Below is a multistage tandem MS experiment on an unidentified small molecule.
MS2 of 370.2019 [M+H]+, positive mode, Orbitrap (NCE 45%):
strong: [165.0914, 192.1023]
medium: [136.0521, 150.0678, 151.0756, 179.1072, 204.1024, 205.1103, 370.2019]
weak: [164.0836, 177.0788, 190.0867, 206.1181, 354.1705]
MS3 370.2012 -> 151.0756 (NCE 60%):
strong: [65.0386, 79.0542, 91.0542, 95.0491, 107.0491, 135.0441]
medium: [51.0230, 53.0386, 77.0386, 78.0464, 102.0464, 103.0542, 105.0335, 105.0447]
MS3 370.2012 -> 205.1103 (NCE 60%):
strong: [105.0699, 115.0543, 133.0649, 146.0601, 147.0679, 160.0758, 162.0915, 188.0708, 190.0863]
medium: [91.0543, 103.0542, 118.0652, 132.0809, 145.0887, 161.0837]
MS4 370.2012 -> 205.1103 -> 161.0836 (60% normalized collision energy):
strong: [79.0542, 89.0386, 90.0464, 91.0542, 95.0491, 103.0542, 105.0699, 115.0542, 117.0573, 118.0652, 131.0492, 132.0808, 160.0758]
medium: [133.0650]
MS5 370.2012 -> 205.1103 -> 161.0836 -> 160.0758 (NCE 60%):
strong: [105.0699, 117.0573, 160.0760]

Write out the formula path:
C22H28NO4+ -(C13H17NO2)-> C9H11O2+
C22H28NO4+ -(C10H13O2)-> C12H15NO2+ -(C2H4O)-> C10H11NO+ -(H)-> C10H10NO+
FORMULA: C22H27NO4
SMILES: COc1cc2c(cc1OC)C1C(C)c3ccc(OC)c(OC)c3CN1CC2
NAME: Corydaline
MAIN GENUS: Corydalis
